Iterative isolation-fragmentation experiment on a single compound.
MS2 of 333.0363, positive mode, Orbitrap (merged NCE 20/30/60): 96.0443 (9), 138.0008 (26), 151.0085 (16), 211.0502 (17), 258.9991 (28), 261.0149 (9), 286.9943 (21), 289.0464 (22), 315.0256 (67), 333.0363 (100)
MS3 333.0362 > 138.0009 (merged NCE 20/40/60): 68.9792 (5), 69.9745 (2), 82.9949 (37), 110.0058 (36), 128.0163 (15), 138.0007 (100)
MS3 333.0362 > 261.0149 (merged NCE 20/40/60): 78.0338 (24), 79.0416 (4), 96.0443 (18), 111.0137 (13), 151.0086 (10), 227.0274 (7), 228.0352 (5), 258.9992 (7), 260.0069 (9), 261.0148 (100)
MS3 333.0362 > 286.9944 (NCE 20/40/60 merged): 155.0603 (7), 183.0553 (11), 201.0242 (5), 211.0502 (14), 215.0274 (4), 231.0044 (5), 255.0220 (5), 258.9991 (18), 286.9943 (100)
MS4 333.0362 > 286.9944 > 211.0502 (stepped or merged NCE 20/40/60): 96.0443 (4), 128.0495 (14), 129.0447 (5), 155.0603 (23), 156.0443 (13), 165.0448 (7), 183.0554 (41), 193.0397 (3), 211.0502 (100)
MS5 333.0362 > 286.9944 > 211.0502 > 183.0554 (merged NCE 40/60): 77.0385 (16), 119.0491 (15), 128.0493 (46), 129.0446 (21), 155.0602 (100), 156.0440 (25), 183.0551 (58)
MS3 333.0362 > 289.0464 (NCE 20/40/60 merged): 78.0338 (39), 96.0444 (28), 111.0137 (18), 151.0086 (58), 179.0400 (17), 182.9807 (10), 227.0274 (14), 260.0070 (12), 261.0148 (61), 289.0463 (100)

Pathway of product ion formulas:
C15H13N2O3S2+ -(C9H9NO2S)-> C6H4NOS+
C15H13N2O3S2+ -(C3H4O2)-> C12H9N2OS2+
C15H13N2O3S2+ -(C2H6O)-> C13H7N2O2S2+
C15H13N2O3S2+ -(CO2)-> C14H13N2OS2+
Ion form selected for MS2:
[M+H]+
What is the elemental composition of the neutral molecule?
C15H12N2O3S2
Molecular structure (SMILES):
CCOc1ccc2nc(Sc3ncccc3C(=O)O)sc2c1
Compound:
2-[(6-ethoxy-1,3-benzothiazol-2-yl)sulfanyl]nicotinic acid
